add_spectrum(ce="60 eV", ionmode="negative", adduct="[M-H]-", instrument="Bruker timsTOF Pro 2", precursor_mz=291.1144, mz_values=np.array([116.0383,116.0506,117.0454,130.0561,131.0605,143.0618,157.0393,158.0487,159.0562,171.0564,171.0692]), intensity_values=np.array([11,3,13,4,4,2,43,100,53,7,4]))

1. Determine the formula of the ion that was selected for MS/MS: C18H15N2O2-
2. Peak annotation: 159.0562 C9H7N2O-; 158.0487 C9H6N2O-; 157.0393 C9H5N2O-
3. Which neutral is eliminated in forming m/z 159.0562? C9H8O
4. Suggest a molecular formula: C18H16N2O2
5. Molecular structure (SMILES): O=c1[nH]c(CCc2ccc3c(c2)CCO3)nc2ccccc12
6. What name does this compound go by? 2-[2-(2,3-dihydro-1-benzofuran-5-yl)ethyl]-3,4-dihydroquinazolin-4-one
